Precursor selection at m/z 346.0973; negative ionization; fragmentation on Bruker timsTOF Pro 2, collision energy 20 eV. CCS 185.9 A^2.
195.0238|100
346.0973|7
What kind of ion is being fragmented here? [M-H]-
Mass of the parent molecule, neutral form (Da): 347.1052
What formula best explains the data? C15H17N5O3S
Interpreted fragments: 195.0238 C8H7N2O2S-
Proposed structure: Cn1c(=O)c2cc(C(=O)NCCCn3ccnc3)sc2n(C)c1=O
So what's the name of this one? N-[3-(1H-imidazol-1-yl)propyl]-1,3-dimethyl-2,4-dioxo-1H,2H,3H,4H-thieno[2,3-d]pyrimidine-6-carboxamide
